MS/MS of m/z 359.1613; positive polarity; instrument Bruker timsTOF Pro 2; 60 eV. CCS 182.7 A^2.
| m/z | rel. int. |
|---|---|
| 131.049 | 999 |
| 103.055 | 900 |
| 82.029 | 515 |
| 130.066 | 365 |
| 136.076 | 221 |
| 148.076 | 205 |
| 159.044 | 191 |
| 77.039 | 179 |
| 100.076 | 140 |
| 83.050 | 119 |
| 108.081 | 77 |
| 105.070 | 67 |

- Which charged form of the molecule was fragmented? [M+H]+
- Formula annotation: C19H22N2O5
- Assign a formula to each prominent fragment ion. 131.049 C9H7O+; 103.055 C8H7+; 82.029 C4H4NO+
- Groups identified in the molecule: carboxylic acid, amide, benzene ring
- Which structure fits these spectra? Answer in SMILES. Cc1cc(C2(NC(=O)CCc3ccccc3C(=O)O)CCOCC2)on1
